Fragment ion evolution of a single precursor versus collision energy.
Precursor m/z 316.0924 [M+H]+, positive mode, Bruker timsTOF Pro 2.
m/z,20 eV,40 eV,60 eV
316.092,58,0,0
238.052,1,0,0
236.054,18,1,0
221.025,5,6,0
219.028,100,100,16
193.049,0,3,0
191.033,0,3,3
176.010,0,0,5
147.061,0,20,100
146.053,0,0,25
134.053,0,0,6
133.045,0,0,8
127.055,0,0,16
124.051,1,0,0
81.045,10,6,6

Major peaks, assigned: 236.054 C12H11FNOS+, 219.028 C12H8FOS+, 81.045 C4H5N2+. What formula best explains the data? C16H14FN3OS. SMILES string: Cc1sc(C(=O)NCc2ncc[nH]2)cc1-c1ccc(F)cc1. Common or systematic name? 4-(4-fluorophenyl)-N-[(1H-imidazol-2-yl)methyl]-5-methylthiophene-2-carboxamide.
